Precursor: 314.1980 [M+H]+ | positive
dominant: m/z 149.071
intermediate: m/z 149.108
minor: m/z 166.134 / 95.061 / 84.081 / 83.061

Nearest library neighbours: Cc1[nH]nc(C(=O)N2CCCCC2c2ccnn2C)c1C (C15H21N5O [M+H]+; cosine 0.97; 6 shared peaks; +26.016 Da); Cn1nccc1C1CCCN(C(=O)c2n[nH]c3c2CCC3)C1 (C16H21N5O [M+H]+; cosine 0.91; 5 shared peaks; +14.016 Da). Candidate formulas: C17H23N5O (+1.5 ppm), C12H23F4N5 (+5.6 ppm), C13H29ClFN3O2 (-8.0 ppm); 17 CHNOPSFCl formulas within 10 ppm. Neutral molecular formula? C17H23N5O. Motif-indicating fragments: 84.081 = tetrahydropyridinium (piperidine type). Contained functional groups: amide; piperidine; pyrazole. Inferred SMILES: Cn1nccc1C1CCCCN1C(=O)c1[nH]nc2c1CCCC2. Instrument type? Bruker timsTOF Pro 2. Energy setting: 40 eV. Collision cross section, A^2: 180.1.
